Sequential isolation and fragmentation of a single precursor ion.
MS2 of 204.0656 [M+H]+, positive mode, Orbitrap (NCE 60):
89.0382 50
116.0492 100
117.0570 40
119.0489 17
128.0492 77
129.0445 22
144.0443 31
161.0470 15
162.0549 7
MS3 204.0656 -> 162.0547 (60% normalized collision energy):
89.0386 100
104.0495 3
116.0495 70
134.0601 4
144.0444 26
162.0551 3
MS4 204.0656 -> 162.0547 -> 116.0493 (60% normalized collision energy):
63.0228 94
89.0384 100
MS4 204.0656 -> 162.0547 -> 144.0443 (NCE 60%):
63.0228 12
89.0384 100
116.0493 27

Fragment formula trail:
C11H10NO3+ -(C2H2O)-> C9H8NO2+ -(CH2O2)-> C8H6N+
C11H10NO3+ -(C2H2O)-> C9H8NO2+ -(H2O)-> C9H6NO+
FORMULA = C11H9NO3
CLASS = Organoheterocyclic compounds / Quinolines and derivatives
SMILES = COc1cc(C(=O)O)c2ccccc2n1
